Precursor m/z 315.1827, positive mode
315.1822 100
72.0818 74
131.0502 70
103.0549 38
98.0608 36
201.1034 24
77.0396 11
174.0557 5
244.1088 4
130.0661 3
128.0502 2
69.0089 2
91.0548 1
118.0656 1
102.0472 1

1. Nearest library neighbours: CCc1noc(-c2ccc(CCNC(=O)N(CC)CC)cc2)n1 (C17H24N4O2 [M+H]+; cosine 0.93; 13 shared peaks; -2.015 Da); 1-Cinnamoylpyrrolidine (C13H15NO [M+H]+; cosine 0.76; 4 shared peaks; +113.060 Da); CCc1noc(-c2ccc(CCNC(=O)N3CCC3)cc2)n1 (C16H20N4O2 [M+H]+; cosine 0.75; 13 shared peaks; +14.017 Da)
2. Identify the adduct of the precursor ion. [M+H]+
3. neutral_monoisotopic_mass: 314.1743
4. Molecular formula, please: C17H22N4O2
5. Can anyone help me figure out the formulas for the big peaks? 201.1034 C12H13N2O+; 131.0502 C9H7O+; 103.0549 C8H7+; 98.0608 C5H8NO+; 72.0818 C4H10N+
6. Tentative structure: CCc1noc(-c2ccc(CCNC(=O)N3CCCC3)cc2)n1
7. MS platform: Bruker timsTOF Pro 2
8. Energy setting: 20/40/60 eV combined
9. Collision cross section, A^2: 180.5
